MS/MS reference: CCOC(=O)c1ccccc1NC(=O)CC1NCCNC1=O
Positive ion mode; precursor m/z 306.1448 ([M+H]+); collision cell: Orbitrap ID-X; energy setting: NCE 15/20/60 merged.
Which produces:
major [above 30% of base peak] at m/z 99.055, 141.065.
moderate [5-30%] at m/z 71.060, 306.145.
